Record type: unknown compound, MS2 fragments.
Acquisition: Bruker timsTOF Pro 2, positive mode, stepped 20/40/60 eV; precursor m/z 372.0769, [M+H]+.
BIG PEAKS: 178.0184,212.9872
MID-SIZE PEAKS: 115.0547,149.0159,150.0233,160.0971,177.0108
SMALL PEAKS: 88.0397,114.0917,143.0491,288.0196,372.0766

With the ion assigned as [M+H]+, the free molecule has mass 372.0769 - 1.0073 = 371.0696.
For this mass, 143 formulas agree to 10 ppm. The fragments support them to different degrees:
C11H16F2N3O7P +0.6 ppm, 99%
C17H19Cl2NO4 +1.4 ppm, 100%
C16H19ClNO5P +1.9 ppm, 100%
C14H18N3O5PS -2.3 ppm, 100%
Tied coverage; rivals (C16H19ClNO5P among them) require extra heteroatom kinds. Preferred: C17H19Cl2NO4, +1.4 ppm, RDBE 8.
Assigned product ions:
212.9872 C10H7Cl2O+, loss of C7H13NO3
160.0971 C7H14NO3+, loss of C10H6Cl2O
150.0233 C9H7Cl+, loss of C8H13ClNO4
149.0159 C9H6Cl+, loss of C8H14ClNO4
115.0547 C9H7+, loss of C8H13Cl2NO4
Fragment-to-structure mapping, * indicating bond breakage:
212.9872 *C(=O)C1CC1c1ccc(Cl)cc1Cl
160.0971 *N(CC(=O)O)C1CCOCC1
Note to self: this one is O=C(O)CN(C(=O)C1CC1c1ccc(Cl)cc1Cl)C1CCOCC1, C17H19Cl2NO4.
